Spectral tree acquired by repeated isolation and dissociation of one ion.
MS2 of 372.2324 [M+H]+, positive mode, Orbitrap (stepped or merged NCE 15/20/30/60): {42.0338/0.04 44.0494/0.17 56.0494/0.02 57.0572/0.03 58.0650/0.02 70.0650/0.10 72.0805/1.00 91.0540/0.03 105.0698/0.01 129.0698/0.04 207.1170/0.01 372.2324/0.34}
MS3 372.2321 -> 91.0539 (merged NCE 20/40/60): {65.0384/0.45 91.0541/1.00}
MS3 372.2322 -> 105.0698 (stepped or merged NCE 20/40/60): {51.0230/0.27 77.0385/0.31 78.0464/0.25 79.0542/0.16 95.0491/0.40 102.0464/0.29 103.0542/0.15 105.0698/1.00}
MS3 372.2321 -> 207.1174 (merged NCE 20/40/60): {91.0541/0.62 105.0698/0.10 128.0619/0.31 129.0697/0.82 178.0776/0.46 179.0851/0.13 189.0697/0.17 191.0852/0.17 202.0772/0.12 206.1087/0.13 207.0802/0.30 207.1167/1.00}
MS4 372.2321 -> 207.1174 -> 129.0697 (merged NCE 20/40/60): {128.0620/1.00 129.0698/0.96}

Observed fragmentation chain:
C26H30NO+ -(C19H23NO)-> C7H7+
C26H30NO+ -(C18H21NO)-> C8H9+
C26H30NO+ -(C10H15NO)-> C16H15+ -(C6H6)-> C10H9+
{"formula": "C26H29NO", "class": "Phenylpropanoids and polyketides / Stilbenes", "np_class": "Shikimates and Phenylpropanoids; Flavonoids", "smiles": "c1cccc(C(=C(CC)c2ccccc2)c2ccc(OCCN(C)C)cc2)c1", "name": "tamoxifen"}
